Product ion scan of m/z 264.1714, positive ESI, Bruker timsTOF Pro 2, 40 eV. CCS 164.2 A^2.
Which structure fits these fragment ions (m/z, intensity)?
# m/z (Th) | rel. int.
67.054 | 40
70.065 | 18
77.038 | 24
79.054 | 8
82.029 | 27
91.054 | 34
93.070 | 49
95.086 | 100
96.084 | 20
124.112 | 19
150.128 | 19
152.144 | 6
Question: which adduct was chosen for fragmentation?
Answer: [M+H]+
Question: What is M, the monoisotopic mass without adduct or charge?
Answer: 263.1634
Question: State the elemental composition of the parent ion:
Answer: C14H22N3O2+
Question: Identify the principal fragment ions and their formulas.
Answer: 95.086 C7H11+; 93.070 C7H9+; 91.054 C7H7+; 82.029 C4H4NO+; 67.054 C5H7+
Question: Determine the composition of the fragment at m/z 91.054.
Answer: C7H7+
Question: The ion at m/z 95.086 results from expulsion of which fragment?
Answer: C7H11N3O2
Question: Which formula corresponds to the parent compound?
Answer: C14H21N3O2
Question: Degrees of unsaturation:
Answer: 6
Question: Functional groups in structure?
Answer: tertiary amine
Question: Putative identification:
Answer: 5-[({1-[(cyclohex-3-en-1-yl)methyl]azetidin-3-yl}oxy)methyl]-3-methyl-1,2,4-oxadiazole
Question: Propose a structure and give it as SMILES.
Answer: Cc1noc(COC2CN(CC3CC=CCC3)C2)n1
